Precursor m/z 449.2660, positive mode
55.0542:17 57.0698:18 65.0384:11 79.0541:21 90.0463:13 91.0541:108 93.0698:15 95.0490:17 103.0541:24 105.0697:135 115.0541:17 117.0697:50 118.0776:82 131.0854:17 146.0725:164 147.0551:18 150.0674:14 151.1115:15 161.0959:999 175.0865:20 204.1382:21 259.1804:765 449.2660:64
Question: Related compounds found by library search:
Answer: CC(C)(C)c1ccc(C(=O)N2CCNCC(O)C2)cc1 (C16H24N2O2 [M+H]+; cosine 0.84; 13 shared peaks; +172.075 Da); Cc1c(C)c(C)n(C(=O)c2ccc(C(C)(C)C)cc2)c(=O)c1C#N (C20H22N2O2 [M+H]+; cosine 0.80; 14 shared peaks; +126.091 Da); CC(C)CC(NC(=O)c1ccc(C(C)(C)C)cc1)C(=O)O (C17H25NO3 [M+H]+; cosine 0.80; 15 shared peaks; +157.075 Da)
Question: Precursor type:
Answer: [M+H]+
Question: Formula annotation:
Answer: C25H32N6O2
Question: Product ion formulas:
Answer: 259.1804 C16H23N2O+, 161.0959 C11H13O+, 146.0725 C10H10O+, 105.0697 C8H9+, 91.0541 C7H7+
Question: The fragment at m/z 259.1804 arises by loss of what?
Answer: C9H10N4O
Question: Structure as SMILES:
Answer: CCOc1ccc(-n2nnnc2CN2CCN(C(=O)c3ccc(C(C)(C)C)cc3)CC2)cc1
Question: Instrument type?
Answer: Orbitrap ID-X, MSn scans merged into one pseudo-MS2
Question: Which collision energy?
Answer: stepped or merged NCE 15/20/40/60
